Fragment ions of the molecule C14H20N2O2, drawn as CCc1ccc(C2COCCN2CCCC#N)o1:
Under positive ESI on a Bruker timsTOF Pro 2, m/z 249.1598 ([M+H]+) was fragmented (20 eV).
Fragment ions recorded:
above 30% of base peak: 249.161 [C14H21N2O2+] / 112.100 [C6H12N2+] / 111.092 [C6H11N2+]
5-30%: 165.091 [C10H13O2+] / 97.076 [C5H9N2+] / 85.076 [C4H9N2+] / 84.068 [C4H8N2+] / 83.060 [C4H7N2+]
below 5%: 231.150 [C14H19N2O+] / 221.165 [C13H21N2O+] / 139.088 [C7H11N2O+] / 137.060 [C8H9O2+]
